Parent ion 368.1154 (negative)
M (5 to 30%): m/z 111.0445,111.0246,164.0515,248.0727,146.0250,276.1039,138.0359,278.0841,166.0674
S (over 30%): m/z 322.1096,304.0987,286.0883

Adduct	[M+HCOO]-
Formula	C16H18FNO5
Fragments	322.1096 C16H17FNO5-, 304.0987 C16H15FNO4-, 286.0883 C16H13FNO3-
Smiles	O=C(NC1CCOc2ccc(F)cc21)C1=CC(O)C(O)C(O)C1
Instrument	Bruker timsTOF Pro 2
Collision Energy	stepped 20/40/60 eV
Ccs	181.6
